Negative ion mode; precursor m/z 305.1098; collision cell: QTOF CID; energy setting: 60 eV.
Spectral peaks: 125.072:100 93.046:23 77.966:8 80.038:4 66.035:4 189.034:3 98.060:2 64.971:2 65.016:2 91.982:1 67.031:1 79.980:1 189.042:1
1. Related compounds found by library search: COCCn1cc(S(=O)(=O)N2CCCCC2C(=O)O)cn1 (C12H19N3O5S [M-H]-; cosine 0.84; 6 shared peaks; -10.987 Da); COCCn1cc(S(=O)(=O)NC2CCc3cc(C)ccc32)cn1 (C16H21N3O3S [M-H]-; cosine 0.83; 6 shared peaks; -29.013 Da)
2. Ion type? [M-H]-
3. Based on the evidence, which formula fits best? C11H19FN4O3S
4. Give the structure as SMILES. COCCn1cc(S(=O)(=O)NCC2CC(F)CN2)cn1
5. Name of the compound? N-{[(2S,4S)-4-fluoropyrrolidin-2-yl]methyl}-1-(2-methoxyethyl)-1H-pyrazole-4-sulfonamide
